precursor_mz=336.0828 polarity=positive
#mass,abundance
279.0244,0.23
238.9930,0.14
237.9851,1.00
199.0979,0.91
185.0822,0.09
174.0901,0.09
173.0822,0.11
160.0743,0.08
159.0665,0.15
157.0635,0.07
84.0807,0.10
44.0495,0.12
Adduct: [M+H]+
Formula: C14H18BrN5
Precursor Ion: C14H19BrN5+
Smiles: CN1CCN(c2ncnc3c2c(Br)cn3C2CC2)CC1
Instrument: Orbitrap ID-X
Collision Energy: NCE 60%
